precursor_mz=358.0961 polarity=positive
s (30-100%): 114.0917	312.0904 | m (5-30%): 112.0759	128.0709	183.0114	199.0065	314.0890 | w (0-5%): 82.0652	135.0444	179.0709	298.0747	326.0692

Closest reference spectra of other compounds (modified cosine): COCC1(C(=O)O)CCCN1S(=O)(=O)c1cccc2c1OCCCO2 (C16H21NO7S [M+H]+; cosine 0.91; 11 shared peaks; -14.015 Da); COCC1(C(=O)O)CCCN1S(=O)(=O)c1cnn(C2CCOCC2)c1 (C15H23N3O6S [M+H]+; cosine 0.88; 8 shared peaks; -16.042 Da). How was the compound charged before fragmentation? [M+H]+. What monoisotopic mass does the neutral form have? 357.0882. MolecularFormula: C15H19NO7S. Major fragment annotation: 326.0692 C14H16NO6S+, 312.0904 C14H18NO5S+, 298.0747 C13H16NO5S+, 199.0065 C8H7O4S+, 183.0114 C8H7O3S+, 128.0709 C6H10NO2+, 114.0917 C6H12NO+, 112.0759 C6H10NO+. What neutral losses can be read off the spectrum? CH4O (methanol) to 326.0692; CH2O2 (formic acid (or H2O + CO)) to 312.0904. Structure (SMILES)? c12cccc(S(=O)(=O)N3CCCC3(COC)C(=O)O)c1OCCO2. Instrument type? Bruker timsTOF Pro 2. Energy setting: 20 eV. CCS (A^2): 166.9.
